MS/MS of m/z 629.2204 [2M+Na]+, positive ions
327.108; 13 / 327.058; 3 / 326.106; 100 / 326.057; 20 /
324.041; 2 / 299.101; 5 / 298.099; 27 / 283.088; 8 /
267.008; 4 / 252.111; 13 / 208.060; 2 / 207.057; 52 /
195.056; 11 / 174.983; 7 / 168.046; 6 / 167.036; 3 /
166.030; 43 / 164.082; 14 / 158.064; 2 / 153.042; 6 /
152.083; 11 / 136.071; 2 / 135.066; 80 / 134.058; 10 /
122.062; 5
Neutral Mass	303.1154
Formula	C14H17N5OS
Groups	lactam, thioether, benzene ring
Name	3-{[(1-phenyl-1H-1,2,3,4-tetrazol-5-yl)methyl]sulfanyl}azepan-2-one
Smiles	O=C1NCCCCC1SCc1nnnn1-c1ccccc1
Instrument	Bruker timsTOF Pro 2
Collision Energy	60 eV
Ccs	247.4
